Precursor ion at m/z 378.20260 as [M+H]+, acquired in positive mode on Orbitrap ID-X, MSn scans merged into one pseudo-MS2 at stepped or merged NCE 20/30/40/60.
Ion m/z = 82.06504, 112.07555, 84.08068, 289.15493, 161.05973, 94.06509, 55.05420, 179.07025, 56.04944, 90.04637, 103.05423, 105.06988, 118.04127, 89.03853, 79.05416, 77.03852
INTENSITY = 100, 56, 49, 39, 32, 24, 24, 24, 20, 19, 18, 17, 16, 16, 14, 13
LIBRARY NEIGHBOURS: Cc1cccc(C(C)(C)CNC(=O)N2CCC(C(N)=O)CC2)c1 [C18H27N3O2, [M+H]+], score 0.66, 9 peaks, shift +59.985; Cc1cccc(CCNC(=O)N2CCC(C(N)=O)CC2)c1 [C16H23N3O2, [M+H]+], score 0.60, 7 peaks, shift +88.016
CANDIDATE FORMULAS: C18H33FNO2PS (-0.1 ppm), C19H27N3O5 (+0.7 ppm), C12H27N9O3S (-1.1 ppm), C20H31N3S2 (-1.6 ppm), C14H27F4N3O4 (+4.1 ppm); 29 CHNOPSFCl formulas within 5 ppm
FORMULA: C19H27N3O5
DIAGNOSTIC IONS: 84.08068 = tetrahydropyridinium (piperidine type)
GROUPS: carboxylic acid, amide, methoxy, urea, benzene ring, piperidine
SMILES: N1(C(=O)N(C)C)CCC(C(=O)NCCc2ccc(C(=O)O)cc2OC)CC1
